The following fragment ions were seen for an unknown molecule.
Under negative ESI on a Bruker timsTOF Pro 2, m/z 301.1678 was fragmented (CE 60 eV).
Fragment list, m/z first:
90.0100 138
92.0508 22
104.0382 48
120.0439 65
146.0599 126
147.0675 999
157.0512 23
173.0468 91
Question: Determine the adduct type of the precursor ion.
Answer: [M-H]-
Question: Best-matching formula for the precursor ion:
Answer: C16H21N4O2-
Question: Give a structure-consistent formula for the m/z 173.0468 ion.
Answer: C8H5N4O-
Question: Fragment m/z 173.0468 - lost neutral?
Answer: C8H16O
Question: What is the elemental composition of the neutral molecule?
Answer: C16H22N4O2
Question: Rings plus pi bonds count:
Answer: 8
Question: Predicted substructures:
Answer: amide; nitrile; pyrazole
Question: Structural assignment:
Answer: C(CC)(OC1CCCC1)C(=O)Nc1[nH]nc(C2CC2)c1C#N
Question: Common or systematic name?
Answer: N-(4-cyano-3-cyclopropyl-1H-pyrazol-5-yl)-2-(cyclopentyloxy)butanamide
